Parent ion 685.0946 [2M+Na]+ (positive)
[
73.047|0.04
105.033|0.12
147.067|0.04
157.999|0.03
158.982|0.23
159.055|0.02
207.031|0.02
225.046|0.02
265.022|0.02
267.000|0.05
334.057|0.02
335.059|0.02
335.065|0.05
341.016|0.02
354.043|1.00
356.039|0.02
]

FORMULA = C16H11ClFN3O2
NAME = 5-chloro-2-fluoro-N-[(5-phenyl-1,2,4-oxadiazol-3-yl)methyl]benzamide
SMILES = O=C(NCc1noc(-c2ccccc2)n1)c1cc(Cl)ccc1F
INSTRUMENT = Bruker timsTOF Pro 2
COLLISION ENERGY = 60 eV
CCS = 240.7
